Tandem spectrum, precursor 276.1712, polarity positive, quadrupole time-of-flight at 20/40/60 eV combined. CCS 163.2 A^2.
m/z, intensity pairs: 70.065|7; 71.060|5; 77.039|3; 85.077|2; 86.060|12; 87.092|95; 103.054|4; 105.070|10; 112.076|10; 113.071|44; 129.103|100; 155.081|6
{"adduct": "[M+H]+", "neutral_mass": "275.1634", "formula": "C15H21N3O2", "rdbe": "7", "groups": "amide; urea; benzene ring; piperazine", "smiles": "CC(=O)N1CCN(C(=O)NCCc2ccccc2)CC1"}
